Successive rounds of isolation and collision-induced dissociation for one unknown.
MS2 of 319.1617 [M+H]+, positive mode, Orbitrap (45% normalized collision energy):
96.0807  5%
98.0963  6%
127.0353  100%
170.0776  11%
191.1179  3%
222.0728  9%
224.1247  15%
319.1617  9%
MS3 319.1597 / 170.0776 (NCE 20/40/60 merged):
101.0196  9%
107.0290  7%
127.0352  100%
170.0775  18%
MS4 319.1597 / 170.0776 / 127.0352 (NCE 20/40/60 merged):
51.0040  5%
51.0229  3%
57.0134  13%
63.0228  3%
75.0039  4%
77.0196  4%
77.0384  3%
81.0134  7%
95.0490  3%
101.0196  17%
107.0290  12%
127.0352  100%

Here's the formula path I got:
C18H21F2N2O+, minus C9H11NO gives C9H10F2N+, minus C2H5N gives C7H5F2+
- Give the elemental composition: C18H20F2N2O
- Proposed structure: c1(CN2CCCC(COc3ccncc3)C2)c(F)cccc1F
